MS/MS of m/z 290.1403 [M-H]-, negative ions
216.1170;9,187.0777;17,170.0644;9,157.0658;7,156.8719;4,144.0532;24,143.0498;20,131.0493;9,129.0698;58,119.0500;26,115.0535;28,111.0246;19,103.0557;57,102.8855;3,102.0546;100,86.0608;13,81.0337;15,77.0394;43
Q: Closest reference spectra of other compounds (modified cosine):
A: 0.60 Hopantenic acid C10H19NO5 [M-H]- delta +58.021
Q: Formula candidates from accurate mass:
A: C9H21N7O2S (-0.6 ppm), C16H21NO4 (+1.8 ppm), C17H22FNS (+6.4 ppm); 17 CHNOPSFCl formulas within 10 ppm
Q: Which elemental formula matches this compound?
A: C16H21NO4
Q: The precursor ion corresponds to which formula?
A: C16H20NO4-
Q: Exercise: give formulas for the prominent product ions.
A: 129.0698 C10H9-; 115.0535 C9H7-; 103.0557 C8H7-; 102.0546 C4H8NO2-; 77.0394 C6H5-
Q: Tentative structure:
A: C(C(=O)O)N(CC)C(=O)C1CCCOC1c1ccccc1
Q: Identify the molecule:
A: 2-[N-ethyl-1-(2-phenyloxan-3-yl)formamido]acetic acid
Q: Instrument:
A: Bruker timsTOF Pro 2
Q: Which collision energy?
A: 60 eV
Q: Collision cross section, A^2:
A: 179.9
